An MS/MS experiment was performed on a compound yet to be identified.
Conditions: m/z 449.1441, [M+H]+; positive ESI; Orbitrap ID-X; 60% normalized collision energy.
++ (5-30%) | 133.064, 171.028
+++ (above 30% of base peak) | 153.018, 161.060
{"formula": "C22H24O10", "np_class": "Shikimates and Phenylpropanoids; Flavonoids; Flavanones", "name": "Isosakuranin", "smiles": "COc1ccc(C2CC(=O)c3c(O)cc(OC4OC(CO)C(O)C(O)C4O)cc3O2)cc1"}
